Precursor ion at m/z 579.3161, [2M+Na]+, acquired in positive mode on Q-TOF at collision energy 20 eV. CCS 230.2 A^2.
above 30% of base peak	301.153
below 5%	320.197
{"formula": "C15H22N2O3", "precursor_ion": "C30H44N4NaO6+"}
